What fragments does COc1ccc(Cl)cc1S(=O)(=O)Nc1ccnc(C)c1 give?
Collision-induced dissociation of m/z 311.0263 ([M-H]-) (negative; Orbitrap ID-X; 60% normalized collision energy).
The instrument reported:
(65.0143,5);(106.0537,100);(107.0615,78);(141.9829,9);(195.0567,8);(231.0336,74);(232.0414,12);(294.9959,11)
